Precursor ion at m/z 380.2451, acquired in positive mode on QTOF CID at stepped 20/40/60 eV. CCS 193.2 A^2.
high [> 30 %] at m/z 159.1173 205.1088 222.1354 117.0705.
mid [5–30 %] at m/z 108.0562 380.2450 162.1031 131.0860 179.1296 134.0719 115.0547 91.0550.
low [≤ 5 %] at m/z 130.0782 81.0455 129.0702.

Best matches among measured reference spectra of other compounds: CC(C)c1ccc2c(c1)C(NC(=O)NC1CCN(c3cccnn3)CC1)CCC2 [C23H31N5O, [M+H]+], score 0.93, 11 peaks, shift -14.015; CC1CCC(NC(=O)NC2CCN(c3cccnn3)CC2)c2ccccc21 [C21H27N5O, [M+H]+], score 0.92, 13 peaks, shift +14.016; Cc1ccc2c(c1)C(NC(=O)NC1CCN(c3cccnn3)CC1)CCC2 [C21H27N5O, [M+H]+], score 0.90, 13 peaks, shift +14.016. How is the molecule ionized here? [M+H]+. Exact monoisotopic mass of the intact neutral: 379.2372. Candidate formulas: C14H31ClFN9 (+0.9 ppm), C22H29N5O (+1.6 ppm), C16H31F2N5O3 (-4.4 ppm), C21H33NO5 (+5.1 ppm), C18H35ClFN3O2 (-6.2 ppm); 24 CHNOPSFCl formulas within 10 ppm. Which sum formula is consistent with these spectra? C22H29N5O. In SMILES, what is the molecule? CC(NC(=O)NC1CCN(c2cccnn2)CC1)c1ccc2c(c1)CCCC2.
